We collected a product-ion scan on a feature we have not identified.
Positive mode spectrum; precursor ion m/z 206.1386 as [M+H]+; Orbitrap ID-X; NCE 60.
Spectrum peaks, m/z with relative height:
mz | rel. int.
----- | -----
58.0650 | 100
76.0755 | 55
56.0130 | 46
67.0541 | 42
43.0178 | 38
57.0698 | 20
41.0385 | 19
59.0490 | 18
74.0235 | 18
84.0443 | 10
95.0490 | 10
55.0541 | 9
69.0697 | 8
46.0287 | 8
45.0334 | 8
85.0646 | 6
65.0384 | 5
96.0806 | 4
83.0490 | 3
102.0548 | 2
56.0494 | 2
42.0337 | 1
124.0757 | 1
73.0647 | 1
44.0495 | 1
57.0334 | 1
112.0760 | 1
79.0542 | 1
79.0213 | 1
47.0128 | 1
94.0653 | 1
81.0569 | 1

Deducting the [M+H]+ adduct from the precursor gives 206.1386 - 1.0073 = 205.1313 Da.
There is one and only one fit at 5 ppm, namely C9H19NO4 (error -0.4 ppm, RDBE 1).
Assign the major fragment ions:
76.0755 C3H10NO+, loss of C6H10O3
74.0235 C2H4NO2+, loss of C7H16O2
67.0541 C5H7+, loss of C4H13NO4
59.0490 C3H7O+, loss of C6H13NO3
58.0650 C3H8N+, loss of C6H12O4
57.0698 C4H9+, loss of C5H11NO4; butyl cation
56.0130 C2H2NO+, loss of C7H18O3
43.0178 C2H3O+, loss of C7H17NO3
41.0385 C3H5+, loss of C6H15NO4
These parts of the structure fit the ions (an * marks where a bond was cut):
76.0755 *NCCCO
74.0235 *NC(=O)C(*)O
59.0490 *CCCO
58.0650 *CCCN*
Can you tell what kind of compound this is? Fatty Acyls / Fatty amides
Taken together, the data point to CC(C)(CO)C(O)C(=O)NCCCO (C9H19NO4).
